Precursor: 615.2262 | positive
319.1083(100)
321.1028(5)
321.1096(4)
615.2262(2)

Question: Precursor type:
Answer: [2M+Na]+
Question: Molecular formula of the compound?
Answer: C14H20N2O3S
Question: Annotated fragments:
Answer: 319.1083 C14H20N2NaO3S+
Question: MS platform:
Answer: Bruker timsTOF Pro 2
Question: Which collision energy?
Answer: 20 eV
Question: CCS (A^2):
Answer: 239.2
